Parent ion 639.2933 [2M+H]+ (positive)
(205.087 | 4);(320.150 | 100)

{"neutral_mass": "319.1420", "formula": "C17H21NO5", "precursor_ion": "C34H43N2O10+", "smiles": "O=C(O)C1CCCN1C(=O)c1ccc(OCC2CCCO2)cc1", "instrument": "Bruker timsTOF Pro 2", "collision_energy": "20 eV", "ccs": "244.9"}
